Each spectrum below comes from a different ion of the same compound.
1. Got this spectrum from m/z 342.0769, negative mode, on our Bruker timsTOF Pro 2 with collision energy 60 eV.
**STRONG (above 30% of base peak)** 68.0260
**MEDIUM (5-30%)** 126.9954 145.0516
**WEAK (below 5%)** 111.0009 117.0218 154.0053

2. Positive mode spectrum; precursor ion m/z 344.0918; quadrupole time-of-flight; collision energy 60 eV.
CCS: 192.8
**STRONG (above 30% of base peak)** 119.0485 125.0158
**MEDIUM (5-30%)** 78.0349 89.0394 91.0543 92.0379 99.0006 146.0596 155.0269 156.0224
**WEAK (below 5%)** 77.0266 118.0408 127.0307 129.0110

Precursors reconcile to 343.0842 from 342.0769 as [M-H]-, 343.0845 from 344.0918 as [M+H]+.
{"formula": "C16H14ClN5O2", "fragments": "from the [M+H]+ precursor, 156.0224 C7H7ClNO+, 146.0596 C9H8NO+, 125.0158 C7H6Cl+, 119.0485 C8H7O+, 78.0349 C5H4N+", "smiles": "n1cncn1-c1cc(C(=O)NCc2cc(Cl)ccc2OC)ccn1"}
